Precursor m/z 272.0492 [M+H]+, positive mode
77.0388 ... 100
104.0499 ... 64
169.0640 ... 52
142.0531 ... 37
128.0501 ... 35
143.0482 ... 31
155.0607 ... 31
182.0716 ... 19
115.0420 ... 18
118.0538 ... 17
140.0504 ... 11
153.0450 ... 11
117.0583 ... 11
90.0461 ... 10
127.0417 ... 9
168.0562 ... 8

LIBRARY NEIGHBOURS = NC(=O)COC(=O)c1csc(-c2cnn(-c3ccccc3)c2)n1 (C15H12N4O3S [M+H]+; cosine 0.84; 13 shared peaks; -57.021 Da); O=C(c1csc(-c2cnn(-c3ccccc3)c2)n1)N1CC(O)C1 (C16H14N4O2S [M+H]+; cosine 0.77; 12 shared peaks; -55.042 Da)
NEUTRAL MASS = 271.0415
CANDIDATE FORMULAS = C13H6F5N (-0.4 ppm), C13H9N3O2S (+1.4 ppm), C11H11FNO4P (+3.5 ppm), C11H14NO3PS (-4.7 ppm); 33 CHNOPSFCl formulas within 10 ppm
FORMULA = C13H9N3O2S
PRECURSOR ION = C13H10N3O2S+
FRAGMENTS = 142.0531 C9H6N2+, 128.0501 C9H6N+, 127.0417 C9H5N+, 77.0388 C6H5+
SMILES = O=C(O)c1csc(-c2cnn(-c3ccccc3)c2)n1
INSTRUMENT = Bruker timsTOF Pro 2
COLLISION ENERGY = 60 eV
CCS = 162.3
